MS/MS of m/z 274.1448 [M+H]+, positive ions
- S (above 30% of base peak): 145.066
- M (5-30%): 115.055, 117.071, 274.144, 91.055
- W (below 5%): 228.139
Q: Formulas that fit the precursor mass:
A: C8H21ClFN5O2 (+2.7 ppm), C16H19NO3 (+3.8 ppm), C10H21F2NO5 (-4.6 ppm), C11H20ClN5O (+6.9 ppm); 15 CHNOPSFCl formulas within 10 ppm
Q: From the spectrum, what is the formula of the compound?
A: C16H19NO3
Q: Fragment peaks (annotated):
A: 145.066 C10H9O+; 117.071 C9H9+; 115.055 C9H7+
Q: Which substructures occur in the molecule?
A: carboxylic acid; amide; benzene ring; pyrrolidine
Q: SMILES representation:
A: CC1(C(=O)O)CCN(C(=O)c2ccc3c(c2)CCC3)C1
Q: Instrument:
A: Bruker timsTOF Pro 2
Q: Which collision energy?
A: stepped 20/40/60 eV
Q: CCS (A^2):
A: 166.1
